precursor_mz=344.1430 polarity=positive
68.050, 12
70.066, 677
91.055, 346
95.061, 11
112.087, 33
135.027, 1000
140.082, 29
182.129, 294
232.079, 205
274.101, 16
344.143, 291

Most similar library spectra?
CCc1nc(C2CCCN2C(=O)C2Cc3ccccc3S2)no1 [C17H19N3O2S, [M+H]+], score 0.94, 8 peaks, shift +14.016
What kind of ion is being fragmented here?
[M+H]+
Give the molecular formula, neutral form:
C18H21N3O2S
Formula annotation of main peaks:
232.079 C13H14NOS+, 182.129 C9H16N3O+, 135.027 C8H7S+, 91.055 C7H7+, 70.066 C4H8N+
Structure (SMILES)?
CC(C)c1nc(C2CCCN2C(=O)C2Cc3ccccc3S2)no1
MS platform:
Bruker timsTOF Pro 2
CE:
20/40/60 eV combined
CCS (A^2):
176.8
